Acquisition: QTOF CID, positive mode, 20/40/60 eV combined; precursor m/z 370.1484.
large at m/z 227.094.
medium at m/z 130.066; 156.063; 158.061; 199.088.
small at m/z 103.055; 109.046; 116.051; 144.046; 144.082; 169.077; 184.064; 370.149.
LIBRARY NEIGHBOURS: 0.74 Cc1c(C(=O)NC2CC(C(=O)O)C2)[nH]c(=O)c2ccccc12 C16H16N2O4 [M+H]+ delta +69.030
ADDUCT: [M+H]+
CANDIDATE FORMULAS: C19H17F2N5O (+2.7 ppm), C12H28N5O2PS2 (-2.9 ppm), C18H25ClFN3S (-8.3 ppm); 79 CHNOPSFCl formulas within 10 ppm
FORMULA: C19H17F2N5O
PRECURSOR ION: C19H18F2N5O+
SMILES: Cc1ccc2c(c1)c(=O)n(C)c1nnc(CN(C)c3c(F)cccc3F)n21
